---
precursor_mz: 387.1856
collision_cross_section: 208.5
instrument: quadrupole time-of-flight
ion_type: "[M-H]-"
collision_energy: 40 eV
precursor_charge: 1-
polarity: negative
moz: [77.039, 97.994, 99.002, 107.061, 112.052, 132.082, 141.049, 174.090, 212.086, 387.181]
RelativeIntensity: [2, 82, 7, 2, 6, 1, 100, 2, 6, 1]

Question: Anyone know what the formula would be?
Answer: C20H28N4O2S
Question: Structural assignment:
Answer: CC(C)c1cnc(NC(=O)N(C)CC2(O)CCN(Cc3ccccc3)C2)s1
Question: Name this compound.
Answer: 1-[(1-benzyl-3-hydroxypyrrolidin-3-yl)methyl]-1-methyl-3-[5-(propan-2-yl)-1,3-thiazol-2-yl]urea
